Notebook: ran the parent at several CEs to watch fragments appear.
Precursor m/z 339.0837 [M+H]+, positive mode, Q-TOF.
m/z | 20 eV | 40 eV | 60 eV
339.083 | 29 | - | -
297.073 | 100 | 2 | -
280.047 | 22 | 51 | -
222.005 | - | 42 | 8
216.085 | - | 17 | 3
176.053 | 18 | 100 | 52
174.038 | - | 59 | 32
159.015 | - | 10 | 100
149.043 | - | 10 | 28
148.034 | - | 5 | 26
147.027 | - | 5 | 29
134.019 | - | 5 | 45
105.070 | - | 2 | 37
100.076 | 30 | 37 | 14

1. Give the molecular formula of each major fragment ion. 297.073 C13H17N2O2S2+; 280.047 C13H14NO2S2+; 222.005 C10H8NOS2+; 176.053 C10H10NS+; 174.038 C10H8NS+; 100.076 C5H10NO+
2. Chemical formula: C15H18N2O3S2
3. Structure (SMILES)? O=C(C)NCCCS(=O)(=O)c1nc(-c2ccc(C)cc2)cs1
